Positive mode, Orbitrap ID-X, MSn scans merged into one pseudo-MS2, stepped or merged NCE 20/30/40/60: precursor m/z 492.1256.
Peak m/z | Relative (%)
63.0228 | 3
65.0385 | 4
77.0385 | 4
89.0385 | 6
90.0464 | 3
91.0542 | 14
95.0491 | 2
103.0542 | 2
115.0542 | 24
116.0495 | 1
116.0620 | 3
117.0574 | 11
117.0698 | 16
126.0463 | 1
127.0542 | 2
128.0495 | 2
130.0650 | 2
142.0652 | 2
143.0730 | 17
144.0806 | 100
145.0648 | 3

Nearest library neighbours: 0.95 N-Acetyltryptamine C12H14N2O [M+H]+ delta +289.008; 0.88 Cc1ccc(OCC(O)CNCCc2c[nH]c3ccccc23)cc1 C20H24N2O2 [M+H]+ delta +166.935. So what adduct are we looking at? [M+H]+. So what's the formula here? C22H25N3O6S2. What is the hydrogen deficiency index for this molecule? 12. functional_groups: lactam; methoxy; sulfonamide; benzene ring; indole. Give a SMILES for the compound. COc1ccc(N2C(=O)C(C)(C)CS2(=O)=O)cc1S(=O)(=O)NCCc1c[nH]c2ccccc12.
